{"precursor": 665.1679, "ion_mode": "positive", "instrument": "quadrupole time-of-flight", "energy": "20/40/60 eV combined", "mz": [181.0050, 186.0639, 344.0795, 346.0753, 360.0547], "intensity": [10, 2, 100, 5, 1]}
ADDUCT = [2M+Na]+
NEUTRAL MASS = 321.0896
FORMULA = C13H15N5O3S
PRECURSOR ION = C26H30N10NaO6S2+
RDBE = 9
SMILES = Cc1occc1-c1nnc(SCC(=O)N2CCNC2=O)n1C
NAME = 1-(2-{[4-methyl-5-(2-methylfuran-3-yl)-4H-1,2,4-triazol-3-yl]sulfanyl}acetyl)imidazolidin-2-one
